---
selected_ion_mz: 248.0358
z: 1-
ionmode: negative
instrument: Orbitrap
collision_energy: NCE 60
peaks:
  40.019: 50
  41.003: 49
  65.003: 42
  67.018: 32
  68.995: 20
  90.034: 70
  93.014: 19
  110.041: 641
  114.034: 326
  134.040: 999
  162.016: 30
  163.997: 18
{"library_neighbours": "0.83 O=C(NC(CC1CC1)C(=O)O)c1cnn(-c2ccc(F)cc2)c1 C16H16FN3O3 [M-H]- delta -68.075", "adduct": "[M-H]-", "formula": "C12H8FNO4", "smiles": "O=C(O)c1coc(C(=O)Nc2cccc(F)c2)c1", "name": "5-[(3-fluorophenyl)carbamoyl]furan-3-carboxylic acid"}
